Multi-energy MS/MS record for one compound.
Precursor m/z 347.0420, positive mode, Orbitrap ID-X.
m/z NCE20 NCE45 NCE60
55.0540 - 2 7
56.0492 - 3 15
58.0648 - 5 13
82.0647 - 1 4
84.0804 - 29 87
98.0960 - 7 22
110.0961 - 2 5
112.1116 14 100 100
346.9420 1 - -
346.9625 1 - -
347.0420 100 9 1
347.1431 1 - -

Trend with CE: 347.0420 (C13H20BrN2O2S+) dominant early, 112.1116 (C7H14N+) dominant late.
Q: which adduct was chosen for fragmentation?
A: [M+H]+
Q: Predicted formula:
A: C13H19BrN2O2S
Q: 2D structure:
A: c1(Br)ccc(S(=O)(=O)NCC2CCCN2CC)cc1
